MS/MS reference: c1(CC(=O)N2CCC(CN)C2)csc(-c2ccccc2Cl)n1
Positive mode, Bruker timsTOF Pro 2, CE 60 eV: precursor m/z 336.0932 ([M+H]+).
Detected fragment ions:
> 30 % at m/z 70.996, 84.081, 138.011, 207.999.
5–30 % at m/z 101.108, 102.034, 173.030, 180.988, 235.994.
≤ 5 % at m/z 130.041, 146.019, 154.973, 210.014.
CCS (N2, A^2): 173.9
